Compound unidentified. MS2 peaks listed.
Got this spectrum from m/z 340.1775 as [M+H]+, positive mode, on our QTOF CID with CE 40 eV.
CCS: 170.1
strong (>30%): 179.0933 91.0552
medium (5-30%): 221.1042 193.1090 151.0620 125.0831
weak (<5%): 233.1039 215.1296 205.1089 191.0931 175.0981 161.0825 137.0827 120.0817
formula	C18H21N5O2
smiles	n1ncn(C2CC2)c1NC(=O)C1CCC(=O)N(Cc2ccccc2)C1
